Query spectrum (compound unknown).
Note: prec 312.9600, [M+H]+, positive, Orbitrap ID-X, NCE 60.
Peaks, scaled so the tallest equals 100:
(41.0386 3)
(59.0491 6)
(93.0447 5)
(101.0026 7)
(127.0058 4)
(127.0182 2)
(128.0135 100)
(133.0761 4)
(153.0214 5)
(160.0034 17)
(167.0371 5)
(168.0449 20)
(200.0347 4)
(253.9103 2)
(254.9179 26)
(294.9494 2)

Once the [M+H]+ adduct is accounted for, M = 312.9600 - 1.0073 = 311.9527 Da.
The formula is C8H10ClIN2O (+0.3 ppm, RDBE 4).
Explaining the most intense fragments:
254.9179 C5H5ClIN2+, loss of C3H6O
168.0449 C8H9ClN2+, loss of H2IO
167.0371 C8H8ClN2+, loss of H3IO
153.0214 C7H6ClN2+, loss of CH5IO
133.0761 C8H9N2+, loss of ClH2IO
127.0058 C5H4ClN2+, loss of C3H7IO
93.0447 C5H5N2+, loss of C3H6ClIO
59.0491 C3H7O+, loss of C5H4ClIN2
41.0386 C3H5+, loss of C5H6ClIN2O
Substructure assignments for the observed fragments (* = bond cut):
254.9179 *Nc1cc(I)c(Cl)cn1
168.0449 *CC(C)Nc1cc(*)c(Cl)cn1
167.0371 *CC(C)Nc1cc(*)c(Cl)cn1
153.0214 *c1cc(NC(*)C)ncc1Cl
ID: CC(CO)Nc1cc(I)c(Cl)cn1  FORMULA: C8H10ClIN2O
